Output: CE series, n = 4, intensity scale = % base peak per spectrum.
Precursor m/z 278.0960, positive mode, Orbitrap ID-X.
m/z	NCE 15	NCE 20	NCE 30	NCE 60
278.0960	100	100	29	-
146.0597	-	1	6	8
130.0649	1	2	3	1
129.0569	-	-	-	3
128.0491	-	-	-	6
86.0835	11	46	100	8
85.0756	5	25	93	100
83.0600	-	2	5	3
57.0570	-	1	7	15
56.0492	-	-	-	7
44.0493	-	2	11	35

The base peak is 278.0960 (C13H16N3O2S+) when the collision energy is low and 85.0756 (C4H9N2+) when it is high.
adduct: [M+H]+
fragments: 86.0835 C4H10N2+; 85.0756 C4H9N2+; 57.0570 C3H7N+; 44.0493 C2H6N+
formula: C13H15N3O2S
smiles: O=S(=O)(c1cccc2ncccc12)N1CCNCC1
